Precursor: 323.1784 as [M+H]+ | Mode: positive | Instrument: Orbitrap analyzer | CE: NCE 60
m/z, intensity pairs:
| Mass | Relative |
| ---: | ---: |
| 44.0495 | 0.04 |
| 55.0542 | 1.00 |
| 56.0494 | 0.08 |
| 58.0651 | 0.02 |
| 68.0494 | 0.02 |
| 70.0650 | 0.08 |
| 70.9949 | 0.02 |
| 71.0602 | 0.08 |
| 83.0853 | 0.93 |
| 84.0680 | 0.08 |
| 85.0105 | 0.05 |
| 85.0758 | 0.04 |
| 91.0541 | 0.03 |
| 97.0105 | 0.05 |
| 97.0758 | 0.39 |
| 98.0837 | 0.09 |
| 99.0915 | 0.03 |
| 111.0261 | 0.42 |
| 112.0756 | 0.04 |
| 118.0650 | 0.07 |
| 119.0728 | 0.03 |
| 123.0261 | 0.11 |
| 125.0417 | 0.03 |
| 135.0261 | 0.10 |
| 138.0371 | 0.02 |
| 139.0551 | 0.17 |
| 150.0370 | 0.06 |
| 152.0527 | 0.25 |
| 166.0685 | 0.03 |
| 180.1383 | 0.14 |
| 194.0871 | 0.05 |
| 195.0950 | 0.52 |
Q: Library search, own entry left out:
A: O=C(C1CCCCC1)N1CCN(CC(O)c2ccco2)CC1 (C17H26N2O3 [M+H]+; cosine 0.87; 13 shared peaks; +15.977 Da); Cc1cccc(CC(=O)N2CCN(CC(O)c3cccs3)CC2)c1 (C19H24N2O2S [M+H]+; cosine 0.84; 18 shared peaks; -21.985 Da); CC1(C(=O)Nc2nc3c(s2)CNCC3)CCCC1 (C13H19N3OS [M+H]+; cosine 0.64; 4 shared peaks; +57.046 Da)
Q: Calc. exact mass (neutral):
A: 322.1715
Q: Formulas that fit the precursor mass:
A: C17H26N2O2S (-1.2 ppm), C19H27ClO2 (+3.6 ppm), C18H27O3P (+4.2 ppm); 13 CHNOPSFCl formulas within 5 ppm
Q: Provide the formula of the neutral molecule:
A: C17H26N2O2S
Q: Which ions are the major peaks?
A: 195.0950 C10H15N2S+, 111.0261 C6H7S+, 97.0758 C5H9N2+, 83.0853 C6H11+, 55.0542 C4H7+
Q: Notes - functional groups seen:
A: amide, alcohol, tertiary amine, piperazine, thiophene
Q: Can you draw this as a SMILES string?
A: O=C(CC1CCCC1)N1CCN(CC(O)c2cccs2)CC1
